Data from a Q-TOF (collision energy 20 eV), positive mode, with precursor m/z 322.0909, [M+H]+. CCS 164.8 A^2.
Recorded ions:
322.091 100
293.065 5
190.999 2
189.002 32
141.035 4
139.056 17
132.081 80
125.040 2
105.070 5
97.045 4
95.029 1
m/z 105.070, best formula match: C8H9+. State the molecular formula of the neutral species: C16H16FNO3S. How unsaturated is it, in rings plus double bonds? 9. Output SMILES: COc1ccc(F)cc1S(=O)(=O)N1CCc2ccccc2C1.
